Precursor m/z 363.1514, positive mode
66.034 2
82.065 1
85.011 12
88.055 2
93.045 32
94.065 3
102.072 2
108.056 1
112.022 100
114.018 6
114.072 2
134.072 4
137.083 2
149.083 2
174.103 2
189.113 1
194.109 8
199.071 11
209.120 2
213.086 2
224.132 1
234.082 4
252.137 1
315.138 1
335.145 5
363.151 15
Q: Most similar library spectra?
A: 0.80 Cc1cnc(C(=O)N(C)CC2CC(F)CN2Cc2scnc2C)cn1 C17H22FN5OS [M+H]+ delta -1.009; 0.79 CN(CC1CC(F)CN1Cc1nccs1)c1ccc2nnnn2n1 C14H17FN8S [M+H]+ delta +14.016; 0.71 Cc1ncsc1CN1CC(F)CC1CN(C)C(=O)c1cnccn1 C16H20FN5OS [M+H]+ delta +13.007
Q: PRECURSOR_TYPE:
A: [M+H]+
Q: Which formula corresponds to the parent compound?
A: C15H19FN8S
Q: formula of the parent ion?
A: C15H20FN8S+
Q: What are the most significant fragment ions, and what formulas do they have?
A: 199.071 C9H12FN2S+, 112.022 C5H6NS+, 94.065 C6H8N+
Q: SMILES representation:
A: Cc1ncsc1CN1CC(F)CC1CN(C)c1ccc2nnnn2n1
Q: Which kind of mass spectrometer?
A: Bruker timsTOF Pro 2
Q: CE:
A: stepped 20/40/60 eV
Q: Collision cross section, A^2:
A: 175.6
